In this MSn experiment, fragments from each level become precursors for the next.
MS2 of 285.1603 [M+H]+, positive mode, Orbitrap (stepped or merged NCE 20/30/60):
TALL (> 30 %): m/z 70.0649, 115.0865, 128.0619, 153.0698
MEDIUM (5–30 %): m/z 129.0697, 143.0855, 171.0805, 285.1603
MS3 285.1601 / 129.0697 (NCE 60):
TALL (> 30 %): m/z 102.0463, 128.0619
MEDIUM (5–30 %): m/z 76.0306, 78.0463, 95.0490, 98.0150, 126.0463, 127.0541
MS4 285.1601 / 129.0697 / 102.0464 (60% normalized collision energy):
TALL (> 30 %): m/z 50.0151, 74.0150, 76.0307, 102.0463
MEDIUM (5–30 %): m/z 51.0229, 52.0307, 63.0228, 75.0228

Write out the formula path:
C17H21N2O2+, minus C7H12N2O2 gives C10H9+, minus C2H3 gives C8H6+
Formula: C17H20N2O2
Smiles: C#CCOC1Cc2ccccc2C1NC(=O)C1CCCN1
